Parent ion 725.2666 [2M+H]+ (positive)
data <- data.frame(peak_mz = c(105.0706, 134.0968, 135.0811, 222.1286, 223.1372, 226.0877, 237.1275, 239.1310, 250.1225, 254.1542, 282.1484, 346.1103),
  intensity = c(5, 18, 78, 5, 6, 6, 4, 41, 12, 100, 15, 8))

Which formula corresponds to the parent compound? C18H22N2O4S. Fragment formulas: 254.1542 C17H20NO+, 135.0811 C9H11O+, 134.0968 C9H12N+. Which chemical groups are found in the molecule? amide; methoxy; sulfonamide; benzene ring. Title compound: N-(2,3-dimethyl-5-sulfamoylphenyl)-2-(2-methoxy-5-methylphenyl)acetamide. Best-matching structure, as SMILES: O(C)c1ccc(C)cc1CC(=O)Nc1cc(S(N)(=O)=O)cc(C)c1C. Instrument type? Bruker timsTOF Pro 2. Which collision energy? 60 eV. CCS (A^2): 260.5.
